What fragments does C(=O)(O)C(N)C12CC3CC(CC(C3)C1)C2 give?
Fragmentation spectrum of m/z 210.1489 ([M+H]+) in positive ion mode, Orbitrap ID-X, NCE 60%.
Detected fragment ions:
164.1434/100 = C11H18N+
105.0696/13
91.0540/11
119.0854/9 = C9H11+
147.1168/5 = C11H15+
79.0539/5 = C6H7+
93.0696/5 = C7H9+
67.0539/3
133.1011/3 = C10H13+
81.0696/2 = C6H9+
